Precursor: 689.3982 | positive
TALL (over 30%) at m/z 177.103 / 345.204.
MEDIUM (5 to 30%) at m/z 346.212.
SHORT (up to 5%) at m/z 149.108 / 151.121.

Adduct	[2M+H]+
Formula	C17H24N6O2
Fragments	345.204 C17H25N6O2+, 177.103 C10H13N2O+, 149.108 C9H13N2+
Smiles	O=c1nc(C2CCCN(C(=O)c3cnn(CCC)c3C3CC3)C2)[nH][nH]1
Instrument	Bruker timsTOF Pro 2
Collision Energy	40 eV
Ccs	248.8
